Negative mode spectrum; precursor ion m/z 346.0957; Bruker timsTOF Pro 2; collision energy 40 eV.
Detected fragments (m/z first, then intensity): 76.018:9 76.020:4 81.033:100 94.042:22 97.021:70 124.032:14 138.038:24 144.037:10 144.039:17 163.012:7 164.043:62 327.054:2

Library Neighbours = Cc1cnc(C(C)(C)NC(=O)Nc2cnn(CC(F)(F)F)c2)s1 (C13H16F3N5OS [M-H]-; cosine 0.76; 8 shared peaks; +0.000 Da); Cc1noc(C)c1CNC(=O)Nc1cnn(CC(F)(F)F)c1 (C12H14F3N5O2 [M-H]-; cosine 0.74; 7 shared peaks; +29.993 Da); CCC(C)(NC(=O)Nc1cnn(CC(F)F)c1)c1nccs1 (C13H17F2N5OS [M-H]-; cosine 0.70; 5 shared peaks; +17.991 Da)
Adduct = [M-H]-
Formula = C13H16F3N5OS
Rdbe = 7
Smiles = CCC(C)(NC(=O)Nc1cnn(CC(F)(F)F)c1)c1nccs1
